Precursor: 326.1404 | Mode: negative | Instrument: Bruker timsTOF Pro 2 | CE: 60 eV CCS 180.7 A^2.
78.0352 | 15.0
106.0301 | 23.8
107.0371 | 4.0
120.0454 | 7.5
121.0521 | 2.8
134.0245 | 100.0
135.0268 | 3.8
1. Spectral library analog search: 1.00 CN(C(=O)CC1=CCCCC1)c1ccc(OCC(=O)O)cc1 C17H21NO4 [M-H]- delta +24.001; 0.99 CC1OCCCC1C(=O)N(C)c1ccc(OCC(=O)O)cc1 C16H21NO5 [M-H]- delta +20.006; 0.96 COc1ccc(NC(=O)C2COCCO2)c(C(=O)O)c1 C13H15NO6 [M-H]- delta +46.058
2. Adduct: [M-H]-
3. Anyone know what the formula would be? C19H21NO4
4. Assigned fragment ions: 134.0245 C7H4NO2-, 120.0454 C7H6NO-
5. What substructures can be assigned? carboxylic acid, amide, benzene ring
6. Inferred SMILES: Cc1cc(C)cc(CC(=O)N(C)c2ccc(OCC(=O)O)cc2)c1
